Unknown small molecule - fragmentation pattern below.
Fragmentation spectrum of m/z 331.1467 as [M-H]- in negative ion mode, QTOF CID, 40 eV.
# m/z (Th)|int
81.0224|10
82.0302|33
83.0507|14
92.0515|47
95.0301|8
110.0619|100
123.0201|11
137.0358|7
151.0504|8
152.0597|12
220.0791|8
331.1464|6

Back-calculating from [M-H]-, 331.1467 + 1.0073 yields a neutral mass of 332.1540 Da.
51 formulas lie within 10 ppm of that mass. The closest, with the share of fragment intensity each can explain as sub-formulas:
C18H21FN2O3 +1.1 ppm, 100%
C15H22F2N2O4 -2.4 ppm, 100%
C18H24N2O2S -5.6 ppm, 100%
C11H18F2N8O2 +5.7 ppm, 100%
Fragment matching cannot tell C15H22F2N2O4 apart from C18H21FN2O3; the correct formula is C18H21FN2O3 (+1.1 ppm, RDBE 9).
Fragment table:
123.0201 C5H3N2O2-, loss of C13H17FO
95.0301 C6H4F-, loss of C12H16N2O3
83.0507 C5H7O-, loss of C13H13FN2O2
82.0302 C4H4NO-, loss of C14H16FNO2
81.0224 C4H3NO-, loss of C14H17FNO2
Portions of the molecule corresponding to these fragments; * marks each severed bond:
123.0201 *NC(=O)c1c(*)noc1C
95.0301 *c1cccc(F)c1
83.0507 *C1(*)CCOCC1
82.0302 *c1noc(C)c1*
Annotated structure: 3-ethyl-N-[4-(3-fluorophenyl)oxan-4-yl]-5-methyl-1,2-oxazole-4-carboxamide (C18H21FN2O3), CCc1noc(C)c1C(=O)NC1(c2cccc(F)c2)CCOCC1
